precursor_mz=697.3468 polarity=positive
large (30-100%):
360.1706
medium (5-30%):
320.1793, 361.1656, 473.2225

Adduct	[2M+Na]+
Formula	C20H23N3O2
Smiles	Cc1ccc(CN2C(=O)CCC2C(=O)NC(C)c2ccccn2)cc1
Instrument	Bruker timsTOF Pro 2
Collision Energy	20/40/60 eV combined
Ccs	261.9
